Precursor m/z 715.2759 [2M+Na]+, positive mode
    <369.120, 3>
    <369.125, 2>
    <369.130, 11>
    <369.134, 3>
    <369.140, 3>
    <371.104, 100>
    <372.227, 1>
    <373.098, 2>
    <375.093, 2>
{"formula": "C20H18N4O2", "instrument": "Bruker timsTOF Pro 2", "collision_energy": "20 eV", "ccs": "258.3"}
